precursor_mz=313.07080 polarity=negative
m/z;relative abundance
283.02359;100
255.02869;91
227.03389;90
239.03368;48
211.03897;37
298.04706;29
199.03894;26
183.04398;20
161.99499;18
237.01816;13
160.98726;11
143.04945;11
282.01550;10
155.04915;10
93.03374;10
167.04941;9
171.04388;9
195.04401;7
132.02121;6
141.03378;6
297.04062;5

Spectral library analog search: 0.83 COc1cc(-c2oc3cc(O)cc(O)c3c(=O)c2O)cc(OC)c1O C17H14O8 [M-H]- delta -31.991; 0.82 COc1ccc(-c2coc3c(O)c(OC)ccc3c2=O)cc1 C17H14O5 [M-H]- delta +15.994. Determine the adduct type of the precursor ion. [M-H]-. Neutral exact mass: 314.0790. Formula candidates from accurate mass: C7H16Cl2N8O2 (+2.4 ppm), C17H14O6 (-3.1 ppm), C10H19FN2O4S2 (+3.3 ppm), C13H16ClFN4S (+4.0 ppm); 35 CHNOPSFCl formulas within 5 ppm. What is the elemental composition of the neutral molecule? C17H14O6. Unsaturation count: 11. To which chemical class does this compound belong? Isoflavonoids. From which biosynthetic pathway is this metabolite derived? Shikimates and Phenylpropanoids; Isoflavonoids; Isoflavones. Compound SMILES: COc1ccc(-c2coc3cc(O)c(OC)c(O)c3c2=O)cc1. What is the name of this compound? Irisolidone. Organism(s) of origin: Pueraria montana, Iris tingitana, Wisteria brachybotrys, among others. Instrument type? Orbitrap ID-X. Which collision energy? NCE 60.
